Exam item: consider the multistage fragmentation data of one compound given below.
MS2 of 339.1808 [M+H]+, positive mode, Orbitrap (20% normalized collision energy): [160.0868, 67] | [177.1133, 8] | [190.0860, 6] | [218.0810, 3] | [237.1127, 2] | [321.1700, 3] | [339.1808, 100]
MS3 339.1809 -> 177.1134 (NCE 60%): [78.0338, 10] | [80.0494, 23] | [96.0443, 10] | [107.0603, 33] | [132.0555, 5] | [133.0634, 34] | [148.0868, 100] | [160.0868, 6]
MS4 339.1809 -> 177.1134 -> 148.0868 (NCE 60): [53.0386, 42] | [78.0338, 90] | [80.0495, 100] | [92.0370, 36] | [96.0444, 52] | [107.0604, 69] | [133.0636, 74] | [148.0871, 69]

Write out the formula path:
C19H23N4O2+ -(C10H10O2)-> C9H13N4+ -(CH3N)-> C8H10N3+
- Formula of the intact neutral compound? C19H22N4O2
- Translate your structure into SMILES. CCOc1ccc(CC(=O)NCCc2nc3cccnc3n2C)cc1
- What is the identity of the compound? 2-(4-ETHOXYPHENYL)-N-(2-{3-METHYL-3H-IMIDAZO[4,5-B]PYRIDIN-2-YL}ETHYL)ACETAMIDE
